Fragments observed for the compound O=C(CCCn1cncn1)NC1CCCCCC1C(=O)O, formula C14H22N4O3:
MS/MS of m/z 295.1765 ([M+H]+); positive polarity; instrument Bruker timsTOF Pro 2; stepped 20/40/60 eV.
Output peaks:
86.061:8.6, 95.087:22.7, 112.040:9.4, 123.081:7.2, 137.083:3.1, 141.092:2.0, 208.134:9.3, 226.145:100.0, 277.167:2.4, 295.177:4.2
CCS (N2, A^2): 166.9
